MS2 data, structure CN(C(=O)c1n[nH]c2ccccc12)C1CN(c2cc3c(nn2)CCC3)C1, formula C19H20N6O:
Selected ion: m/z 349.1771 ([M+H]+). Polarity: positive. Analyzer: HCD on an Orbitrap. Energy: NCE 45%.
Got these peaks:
#Mass;relative abundance;Annotation
70.0646;24;C4H8N+
131.0598;27;C8H7N2+
145.0393;49;C8H5N2O+
146.0709;22;C8H8N3+
148.0866;29;C8H10N3+
174.1025;1000;C10H12N3+
205.1448;97;C11H17N4+
214.0977;53;C12H12N3O+
349.1780;45;C19H21N6O+
